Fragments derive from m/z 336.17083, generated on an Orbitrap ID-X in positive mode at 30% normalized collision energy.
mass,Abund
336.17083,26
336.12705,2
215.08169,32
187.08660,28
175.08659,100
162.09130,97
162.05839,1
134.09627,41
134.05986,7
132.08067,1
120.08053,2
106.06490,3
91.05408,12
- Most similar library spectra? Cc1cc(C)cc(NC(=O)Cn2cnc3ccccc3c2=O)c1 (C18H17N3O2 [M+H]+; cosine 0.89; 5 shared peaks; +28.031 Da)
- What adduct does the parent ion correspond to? [M+H]+
- Formulas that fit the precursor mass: C20H21N3O2 (+0.5 ppm), C15H24F3N3S (-2.2 ppm), C14H27Cl2N5 (-2.4 ppm), C9H24ClF2N7O2 (-3.7 ppm); 20 CHNOPSFCl formulas within 5 ppm
- Give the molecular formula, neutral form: C20H21N3O2
- Which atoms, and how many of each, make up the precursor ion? C20H22N3O2+
- Assign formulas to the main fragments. 175.08659 C10H11N2O+, 162.09130 C10H12NO+, 134.09627 C9H12N+
- Translate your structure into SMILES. CCc1nc(OCC(=O)N(CC)c2ccccc2)c2ccccc2n1
